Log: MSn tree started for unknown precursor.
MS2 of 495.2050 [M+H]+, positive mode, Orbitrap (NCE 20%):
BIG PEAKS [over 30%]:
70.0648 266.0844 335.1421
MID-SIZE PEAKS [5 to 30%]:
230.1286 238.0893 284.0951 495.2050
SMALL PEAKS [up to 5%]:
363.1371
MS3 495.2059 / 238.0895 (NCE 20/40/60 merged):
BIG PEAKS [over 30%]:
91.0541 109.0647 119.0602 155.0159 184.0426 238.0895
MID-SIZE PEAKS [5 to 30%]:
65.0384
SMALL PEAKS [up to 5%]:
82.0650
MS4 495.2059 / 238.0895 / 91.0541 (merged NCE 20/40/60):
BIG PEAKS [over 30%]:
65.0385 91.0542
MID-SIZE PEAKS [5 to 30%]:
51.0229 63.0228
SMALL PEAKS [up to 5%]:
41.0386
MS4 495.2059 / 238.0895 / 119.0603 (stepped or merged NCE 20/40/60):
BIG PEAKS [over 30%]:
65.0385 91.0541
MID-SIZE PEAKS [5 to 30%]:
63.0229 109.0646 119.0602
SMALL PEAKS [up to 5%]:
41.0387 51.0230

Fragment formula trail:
C26H31N4O4S+, minus C14H15N3O2 gives C12H16NO2S+, minus C5H9NO2S gives C7H7+
formula: C26H30N4O4S
smiles: N1(S(=O)(=O)c2ccc(C)cc2)CCCC(C(=O)N2CCCC2c2nc(-c3ccccc3C)no2)C1
name: 1-(4-METHYLBENZENESULFONYL)-3-{2-[3-(2-METHYLPHENYL)-1,2,4-OXADIAZOL-5-YL]PYRROLIDINE-1-CARBONYL}PIPERIDINE
